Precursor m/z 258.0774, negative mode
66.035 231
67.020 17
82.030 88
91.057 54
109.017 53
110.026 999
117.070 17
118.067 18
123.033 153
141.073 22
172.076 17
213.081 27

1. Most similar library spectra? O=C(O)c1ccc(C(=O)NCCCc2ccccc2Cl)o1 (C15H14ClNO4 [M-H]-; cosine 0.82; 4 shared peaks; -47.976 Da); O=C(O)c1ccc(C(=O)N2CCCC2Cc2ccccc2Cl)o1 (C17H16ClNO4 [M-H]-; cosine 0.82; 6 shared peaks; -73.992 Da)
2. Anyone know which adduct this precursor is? [M-H]-
3. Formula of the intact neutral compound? C14H13NO4
4. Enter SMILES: O=C(O)c1ccc(CCNC(=O)c2ccco2)cc1
5. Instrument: Bruker timsTOF Pro 2
6. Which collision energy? 40 eV
7. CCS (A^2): 167.5
